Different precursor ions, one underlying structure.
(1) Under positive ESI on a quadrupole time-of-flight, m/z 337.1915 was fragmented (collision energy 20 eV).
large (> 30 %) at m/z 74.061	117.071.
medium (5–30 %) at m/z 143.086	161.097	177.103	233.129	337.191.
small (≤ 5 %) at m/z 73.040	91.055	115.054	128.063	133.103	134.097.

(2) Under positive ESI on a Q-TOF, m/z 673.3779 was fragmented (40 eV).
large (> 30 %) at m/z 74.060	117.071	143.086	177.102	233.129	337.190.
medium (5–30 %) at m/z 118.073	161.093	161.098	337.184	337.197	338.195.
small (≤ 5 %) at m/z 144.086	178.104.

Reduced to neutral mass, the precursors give 336.1842 from 337.1915 as [M+H]+, 336.1853 from 673.3779 as [2M+H]+.
What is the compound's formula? C21H24N2O2. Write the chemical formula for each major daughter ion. from the [M+H]+ precursor, 233.129 C13H17N2O2+, 177.103 C10H13N2O+, 143.086 C11H11+, 117.071 C9H9+, 74.061 C3H8NO+. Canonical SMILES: O=C(NCC1Cc2ccccc21)NC1CCOC(c2ccccc2)C1. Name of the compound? 3-({bicyclo[4.2.0]octa-1,3,5-trien-7-yl}methyl)-1-(2-phenyloxan-4-yl)urea.
